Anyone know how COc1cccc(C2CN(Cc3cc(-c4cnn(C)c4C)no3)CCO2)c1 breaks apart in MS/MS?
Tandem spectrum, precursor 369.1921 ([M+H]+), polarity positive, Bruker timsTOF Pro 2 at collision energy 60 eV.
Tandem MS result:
Large (over 30%) | 121.066 [C8H9O+]	160.077 [C10H10NO+]	146.063 [C9H8NO+]	91.055 [C7H7+]	144.058 [C8H6N3+]	105.070 [C8H9+]	134.073 [C7H8N3+]
Collision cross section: 201.6
